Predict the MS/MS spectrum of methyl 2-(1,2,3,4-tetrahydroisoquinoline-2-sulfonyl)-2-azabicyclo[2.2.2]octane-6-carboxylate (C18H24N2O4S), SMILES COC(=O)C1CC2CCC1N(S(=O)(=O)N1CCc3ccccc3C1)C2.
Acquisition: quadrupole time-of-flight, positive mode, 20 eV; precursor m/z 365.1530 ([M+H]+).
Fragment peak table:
peak|mass/charge|rel. int.
1|204.0693|455
2|225.0702|33
3|232.0643|773
4|253.1709|80
5|305.1330|90
6|333.1271|999
7|365.1534|936
